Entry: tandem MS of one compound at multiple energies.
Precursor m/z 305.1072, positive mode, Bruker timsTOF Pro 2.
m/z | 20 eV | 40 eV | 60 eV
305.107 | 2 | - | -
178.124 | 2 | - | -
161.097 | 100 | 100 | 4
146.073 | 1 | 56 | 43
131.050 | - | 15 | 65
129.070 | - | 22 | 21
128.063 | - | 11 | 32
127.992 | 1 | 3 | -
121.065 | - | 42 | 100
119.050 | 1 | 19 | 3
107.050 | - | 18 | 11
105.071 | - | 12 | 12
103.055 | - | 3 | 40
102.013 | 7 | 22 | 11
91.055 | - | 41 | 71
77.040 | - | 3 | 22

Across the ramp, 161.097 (C11H13O+) is the base peak at the low end and 121.065 (C8H9O+) at the high end.
{"adduct": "[M+H]+", "fragments": "161.097 C11H13O+, 131.050 C9H7O+, 129.070 C10H9+, 128.063 C10H8+, 121.065 C8H9O+, 119.050 C8H7O+, 107.050 C7H7O+, 105.071 C8H9+", "formula": "C14H16N4O2S", "smiles": "COc1ccc(C(NC(=O)Nc2cnns2)C2CC2)cc1"}
